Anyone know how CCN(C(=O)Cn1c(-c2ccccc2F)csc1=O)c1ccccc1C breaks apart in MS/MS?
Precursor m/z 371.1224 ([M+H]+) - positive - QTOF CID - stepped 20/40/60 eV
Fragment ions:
Abundant [> 30 %] at m/z 176.108; 148.113.
Less abundant [5–30 %] at m/z 371.123; 161.084; 148.076; 146.061; 134.097; 120.081; 118.066; 105.070; 93.070; 91.055.
Collision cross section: 186.3
